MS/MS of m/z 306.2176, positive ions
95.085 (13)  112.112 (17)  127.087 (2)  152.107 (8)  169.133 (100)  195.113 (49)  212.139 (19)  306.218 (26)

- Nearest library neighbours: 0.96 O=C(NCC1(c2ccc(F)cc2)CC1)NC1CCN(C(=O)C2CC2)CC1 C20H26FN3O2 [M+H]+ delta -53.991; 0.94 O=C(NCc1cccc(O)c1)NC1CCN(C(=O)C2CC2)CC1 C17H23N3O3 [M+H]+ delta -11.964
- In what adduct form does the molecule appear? [M+H]+
- Neutral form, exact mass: 305.2103
- Molecular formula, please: C17H27N3O2
- Write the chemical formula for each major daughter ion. 212.139 C10H18N3O2+, 195.113 C10H15N2O2+, 169.133 C9H17N2O+, 152.107 C9H14NO+, 112.112 C7H14N+, 95.085 C7H11+
- Assigned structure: C1(CNC(=O)NC2CCN(C(=O)C3CC3)CC2)=CCCCC1
- Which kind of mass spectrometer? Orbitrap ID-X
- Which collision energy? NCE 15
